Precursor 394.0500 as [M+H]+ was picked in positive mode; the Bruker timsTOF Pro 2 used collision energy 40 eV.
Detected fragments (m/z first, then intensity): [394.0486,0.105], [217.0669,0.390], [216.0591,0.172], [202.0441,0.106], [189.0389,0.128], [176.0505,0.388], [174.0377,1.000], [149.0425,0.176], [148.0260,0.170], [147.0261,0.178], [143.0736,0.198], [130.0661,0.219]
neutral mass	393.0417
precursor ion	C17H14F2N3O2S2+
fragments	216.0591 C11H10N3S+
formula	C17H13F2N3O2S2
rdbe	12
groups	aniline nitrogen, sulfonamide, benzene ring, aryl fluoride
smiles	O=S(=O)(Nc1nnc(C2(c3ccccc3)CC2)s1)c1c(F)cccc1F
name	2,6-difluoro-N-[5-(1-phenylcyclopropyl)-1,3,4-thiadiazol-2-yl]benzene-1-sulfonamide
